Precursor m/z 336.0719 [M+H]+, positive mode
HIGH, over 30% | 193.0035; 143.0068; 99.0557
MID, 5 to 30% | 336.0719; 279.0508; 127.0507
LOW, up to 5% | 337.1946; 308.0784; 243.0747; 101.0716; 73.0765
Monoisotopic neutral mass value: 335.0648. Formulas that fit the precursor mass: C11H10ClN9O2 (+0.1 ppm), C13H13ClF3N3O2 (-0.6 ppm), C17H10FN5S (+1.6 ppm), C9H9ClF3N9 (+7.4 ppm), C19H13NO3S (+9.0 ppm); 85 CHNOPSFCl formulas within 10 ppm. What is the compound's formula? C13H13ClF3N3O2. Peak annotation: 193.0035 C8H5ClF3+; 127.0507 C5H7N2O2+; 99.0557 C4H7N2O+. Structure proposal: O=C1CN(C(=O)NC(c2ccc(Cl)cc2)C(F)(F)F)CCN1. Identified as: N-[1-(4-chlorophenyl)-2,2,2-trifluoroethyl]-3-oxopiperazine-1-carboxamide. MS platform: Bruker timsTOF Pro 2. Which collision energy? stepped 20/40/60 eV. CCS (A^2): 175.9.
